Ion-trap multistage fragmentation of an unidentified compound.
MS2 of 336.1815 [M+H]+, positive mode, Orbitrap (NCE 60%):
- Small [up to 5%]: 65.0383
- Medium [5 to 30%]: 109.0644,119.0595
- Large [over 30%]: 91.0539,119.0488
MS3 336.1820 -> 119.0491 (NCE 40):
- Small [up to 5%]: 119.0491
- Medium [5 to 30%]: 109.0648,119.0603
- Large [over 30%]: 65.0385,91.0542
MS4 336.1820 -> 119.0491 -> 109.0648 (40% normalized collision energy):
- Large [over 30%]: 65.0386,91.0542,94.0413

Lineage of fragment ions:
C19H22N5O+ -(C11H15N5)-> C8H7O+
1. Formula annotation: C19H21N5O
2. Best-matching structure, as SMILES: Cc1ccc(C(=O)N2CCC(Nc3ncnn4cccc34)CC2)cc1
